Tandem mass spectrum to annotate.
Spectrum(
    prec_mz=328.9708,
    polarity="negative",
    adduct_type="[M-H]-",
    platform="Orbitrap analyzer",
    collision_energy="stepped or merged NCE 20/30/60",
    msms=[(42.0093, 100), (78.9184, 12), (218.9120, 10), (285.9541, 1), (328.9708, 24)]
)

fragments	218.9120 C6H4BrO2S-; 78.9184 Br-
formula	C10H11BrN4O2S
rdbe	7
groups	benzene ring, aryl bromide
smiles	CC(c1nnnn1C)S(=O)(=O)c1ccc(Br)cc1
